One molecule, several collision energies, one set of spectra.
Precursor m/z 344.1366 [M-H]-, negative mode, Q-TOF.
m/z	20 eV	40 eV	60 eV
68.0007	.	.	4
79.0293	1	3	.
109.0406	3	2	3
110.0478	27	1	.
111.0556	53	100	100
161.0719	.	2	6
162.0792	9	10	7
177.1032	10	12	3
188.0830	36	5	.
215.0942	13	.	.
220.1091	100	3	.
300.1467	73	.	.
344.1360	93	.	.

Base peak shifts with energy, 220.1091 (C11H14N3O2-) first, then 111.0556 (C5H7N2O-) at the top of the ramp.
Q: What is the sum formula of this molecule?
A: C16H19N5O4
Q: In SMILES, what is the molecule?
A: CC(C)c1nc(C2(NC(=O)c3cnc(C(=O)O)cn3)CCCC2)no1
